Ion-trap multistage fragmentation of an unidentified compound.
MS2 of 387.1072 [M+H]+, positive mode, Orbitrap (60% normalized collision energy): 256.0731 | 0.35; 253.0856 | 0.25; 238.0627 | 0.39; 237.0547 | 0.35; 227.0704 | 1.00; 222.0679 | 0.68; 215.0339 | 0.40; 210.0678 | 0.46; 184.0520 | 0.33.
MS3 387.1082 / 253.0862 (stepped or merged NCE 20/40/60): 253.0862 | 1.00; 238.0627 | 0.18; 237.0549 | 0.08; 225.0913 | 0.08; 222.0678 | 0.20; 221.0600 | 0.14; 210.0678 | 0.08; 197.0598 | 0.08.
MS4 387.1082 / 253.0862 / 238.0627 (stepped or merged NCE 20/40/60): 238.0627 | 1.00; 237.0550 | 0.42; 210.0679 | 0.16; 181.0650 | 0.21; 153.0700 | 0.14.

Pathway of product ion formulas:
C20H19O8+, minus C4H6O5 gives C16H13O3+, minus CH3 gives C15H10O3+
{"formula": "C20H18O8", "smiles": "COc1cc(C2=CC(=O)OC2CC(=O)O)c(OC)c(O)c1-c1ccc(O)cc1"}
